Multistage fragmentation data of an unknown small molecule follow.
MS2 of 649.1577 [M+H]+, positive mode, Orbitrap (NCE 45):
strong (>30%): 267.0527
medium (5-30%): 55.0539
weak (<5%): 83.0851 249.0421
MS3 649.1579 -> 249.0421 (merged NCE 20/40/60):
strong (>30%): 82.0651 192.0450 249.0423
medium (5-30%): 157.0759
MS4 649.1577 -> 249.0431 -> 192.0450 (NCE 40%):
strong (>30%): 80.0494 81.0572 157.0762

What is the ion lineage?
C29H35Cl2N6O3S2+ -(C17H25ClN4OS2)-> C12H10ClN2O2+ -(C2HO2)-> C10H9ClN2+
Q: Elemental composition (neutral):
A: C29H34Cl2N6O3S2
Q: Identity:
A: Avatrombopag
Q: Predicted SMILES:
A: O=C(Nc1nc(-c2cc(Cl)cs2)c(N2CCN(C3CCCCC3)CC2)s1)c1cnc(N2CCC(C(=O)O)CC2)c(Cl)c1
